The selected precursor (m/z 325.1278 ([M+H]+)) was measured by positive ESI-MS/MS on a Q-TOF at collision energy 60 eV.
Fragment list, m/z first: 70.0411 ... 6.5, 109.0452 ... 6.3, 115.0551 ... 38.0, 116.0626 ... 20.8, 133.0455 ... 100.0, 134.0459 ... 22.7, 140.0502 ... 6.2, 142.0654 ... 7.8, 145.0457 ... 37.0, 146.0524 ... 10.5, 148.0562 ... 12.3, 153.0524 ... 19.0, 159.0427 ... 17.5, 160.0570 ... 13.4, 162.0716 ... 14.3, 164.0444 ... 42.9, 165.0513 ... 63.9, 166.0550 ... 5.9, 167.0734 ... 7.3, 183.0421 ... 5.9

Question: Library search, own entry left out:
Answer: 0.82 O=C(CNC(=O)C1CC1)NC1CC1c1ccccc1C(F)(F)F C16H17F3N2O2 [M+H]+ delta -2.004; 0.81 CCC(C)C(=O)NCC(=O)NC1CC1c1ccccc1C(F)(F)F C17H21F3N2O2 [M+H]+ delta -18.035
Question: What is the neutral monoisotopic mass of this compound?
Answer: 324.1198
Question: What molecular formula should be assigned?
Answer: C15H15F3N4O
Question: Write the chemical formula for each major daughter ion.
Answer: 165.0513 C10H7F2+; 162.0716 C10H9FN+; 159.0427 C8H6F3+; 142.0654 C10H8N+; 70.0411 C2H4N3+
Question: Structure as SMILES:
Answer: CC(C(=O)NC1CC1c1ccccc1C(F)(F)F)n1cncn1
